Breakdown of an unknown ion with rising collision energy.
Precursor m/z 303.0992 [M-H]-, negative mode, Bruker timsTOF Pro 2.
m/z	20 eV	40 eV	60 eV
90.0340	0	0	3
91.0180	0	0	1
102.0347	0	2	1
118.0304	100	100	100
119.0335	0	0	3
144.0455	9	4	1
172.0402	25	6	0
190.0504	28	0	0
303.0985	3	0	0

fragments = 190.0504 C10H8NO3-, 172.0402 C10H6NO2-, 118.0304 C7H4NO-
formula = C15H16N2O5
smiles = CC(Oc1cccc(C#N)c1)C(=O)N1CCOCC1C(=O)O
